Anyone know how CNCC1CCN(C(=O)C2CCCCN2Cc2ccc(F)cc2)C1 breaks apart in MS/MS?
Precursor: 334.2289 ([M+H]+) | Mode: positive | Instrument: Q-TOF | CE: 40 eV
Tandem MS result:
109.0454 100, 192.1191 86, 167.0462 6
CCS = 182.9
